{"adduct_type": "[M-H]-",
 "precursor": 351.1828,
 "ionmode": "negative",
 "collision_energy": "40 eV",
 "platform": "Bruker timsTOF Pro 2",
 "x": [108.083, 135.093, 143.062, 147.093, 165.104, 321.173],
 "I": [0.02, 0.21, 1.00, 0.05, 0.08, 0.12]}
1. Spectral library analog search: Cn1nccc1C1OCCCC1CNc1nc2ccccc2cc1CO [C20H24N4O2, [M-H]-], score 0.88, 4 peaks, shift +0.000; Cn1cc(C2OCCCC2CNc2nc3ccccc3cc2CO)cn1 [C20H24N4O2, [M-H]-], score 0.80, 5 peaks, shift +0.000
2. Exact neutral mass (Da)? 352.1899
3. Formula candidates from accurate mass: C20H24N4O2 (+0.4 ppm), C10H22F2N10O2 (+1.6 ppm), C15H27F3N4S (-2.2 ppm), C14H30Cl2N6 (-2.3 ppm); 39 CHNOPSFCl formulas within 10 ppm
4. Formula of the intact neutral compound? C20H24N4O2
5. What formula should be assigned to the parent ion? C20H23N4O2-
6. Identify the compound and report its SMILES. CCn1cc(C2OCCC2CNc2nc3ccccc3cc2CO)cn1
